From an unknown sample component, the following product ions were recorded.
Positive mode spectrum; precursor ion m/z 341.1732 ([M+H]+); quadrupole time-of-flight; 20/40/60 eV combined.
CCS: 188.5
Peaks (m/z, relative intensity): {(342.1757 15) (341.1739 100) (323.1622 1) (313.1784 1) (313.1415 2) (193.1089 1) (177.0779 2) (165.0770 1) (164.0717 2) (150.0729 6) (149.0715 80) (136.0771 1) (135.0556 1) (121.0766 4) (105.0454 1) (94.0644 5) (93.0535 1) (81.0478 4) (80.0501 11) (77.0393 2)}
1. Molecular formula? C17H20N6O2
2. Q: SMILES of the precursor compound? c1c(C2CC2)nn(C)c1C(=O)Nc1n[nH]c2cc(C)n(CC)c(=O)c12
